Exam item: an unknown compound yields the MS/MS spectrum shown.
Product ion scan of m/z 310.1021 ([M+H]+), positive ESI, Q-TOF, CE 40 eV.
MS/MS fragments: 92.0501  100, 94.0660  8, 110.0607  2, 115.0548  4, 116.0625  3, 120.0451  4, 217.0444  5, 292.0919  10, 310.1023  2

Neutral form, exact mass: 309.0936. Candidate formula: C17H15N3OS. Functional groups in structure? amide; benzene ring; pyridine; thiazole. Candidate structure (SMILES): Cc1cccc(C(=O)Nc2nc(C)c(-c3ccccc3)s2)n1.
